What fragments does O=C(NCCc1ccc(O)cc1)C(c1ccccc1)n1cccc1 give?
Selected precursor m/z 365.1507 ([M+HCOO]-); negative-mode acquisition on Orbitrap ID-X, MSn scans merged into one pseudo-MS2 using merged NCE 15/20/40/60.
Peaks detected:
#M/Z	Height	Annotation
41.9983	64	CNO-
44.9976	31
66.0348	9	C4H4N-
106.0425	2	C7H6O-
136.0767	13	C8H10NO-
156.0816	82	C11H10N-
162.0558	23	C9H8NO2-
217.0614	2
319.1447	100	C20H19N2O2-
